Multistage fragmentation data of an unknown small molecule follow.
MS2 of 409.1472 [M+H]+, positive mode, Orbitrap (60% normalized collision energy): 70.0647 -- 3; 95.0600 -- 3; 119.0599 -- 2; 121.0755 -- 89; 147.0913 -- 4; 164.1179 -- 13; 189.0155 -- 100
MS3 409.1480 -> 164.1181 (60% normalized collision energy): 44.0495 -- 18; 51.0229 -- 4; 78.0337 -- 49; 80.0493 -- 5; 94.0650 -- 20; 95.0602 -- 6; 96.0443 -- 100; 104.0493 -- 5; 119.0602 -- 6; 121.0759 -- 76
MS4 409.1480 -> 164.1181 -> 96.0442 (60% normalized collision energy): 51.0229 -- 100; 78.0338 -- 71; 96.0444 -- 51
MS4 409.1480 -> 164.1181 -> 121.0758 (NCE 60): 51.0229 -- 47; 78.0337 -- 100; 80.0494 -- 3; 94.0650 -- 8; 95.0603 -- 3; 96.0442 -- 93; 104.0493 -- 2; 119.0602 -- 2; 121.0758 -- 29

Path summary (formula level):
C19H20F3N4O3+ -(C10H6F3NO3)-> C9H14N3+ -(C2H5N)-> C7H9N2+
{"formula": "C19H19F3N4O3", "smiles": "O=C(CNC(=O)c1ccc(OC(F)(F)F)cc1)N1CCN(c2ccccn2)CC1", "name": "N-{2-OXO-2-[4-(PYRIDIN-2-YL)PIPERAZIN-1-YL]ETHYL}-4-(TRIFLUOROMETHOXY)BENZAMIDE"}
